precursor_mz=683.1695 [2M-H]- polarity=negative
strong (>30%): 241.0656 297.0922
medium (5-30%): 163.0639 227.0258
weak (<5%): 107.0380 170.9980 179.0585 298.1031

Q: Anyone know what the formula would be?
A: C14H18N2O6S
Q: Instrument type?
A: Bruker timsTOF Pro 2
Q: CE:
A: 60 eV
Q: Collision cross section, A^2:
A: 241.1
